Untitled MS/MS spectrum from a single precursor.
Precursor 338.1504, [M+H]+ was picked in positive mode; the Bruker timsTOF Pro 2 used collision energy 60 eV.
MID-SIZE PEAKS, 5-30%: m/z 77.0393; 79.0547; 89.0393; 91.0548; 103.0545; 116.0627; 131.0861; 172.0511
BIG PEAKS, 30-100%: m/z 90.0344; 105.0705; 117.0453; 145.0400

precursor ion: C19H20N3O3+
diagnostic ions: 91.0548 = benzyl/tropylium, 77.0393 = phenyl
formula: C19H19N3O3
smiles: Cc1cccc(CC(CO)NC(=O)c2n[nH]c3ccccc3c2=O)c1
